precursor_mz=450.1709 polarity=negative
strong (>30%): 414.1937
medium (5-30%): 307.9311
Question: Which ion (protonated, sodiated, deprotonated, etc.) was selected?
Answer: [M+Cl]-
Question: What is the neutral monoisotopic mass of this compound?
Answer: 415.2008
Question: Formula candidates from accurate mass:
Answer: C17H30F4N3O2P (+0.8 ppm), C21H26FN5O3 (-1.1 ppm), C15H34ClN5O4S (-1.2 ppm), C24H25N5O2 (+1.6 ppm); 44 CHNOPSFCl formulas within 5 ppm
Question: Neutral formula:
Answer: C24H25N5O2
Question: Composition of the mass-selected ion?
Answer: C24H25ClN5O2-
Question: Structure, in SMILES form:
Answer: CC1Cc2ccccc2N1C(=O)C1CCN(C(=O)c2cc(-c3ccncc3)n[nH]2)CC1
Question: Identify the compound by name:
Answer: 2-METHYL-1-{1-[5-(PYRIDIN-4-YL)-1H-PYRAZOLE-3-CARBONYL]PIPERIDINE-4-CARBONYL}-2,3-DIHYDRO-1H-INDOLE
Question: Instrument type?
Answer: Orbitrap ID-X
Question: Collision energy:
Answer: 15% (normalized)
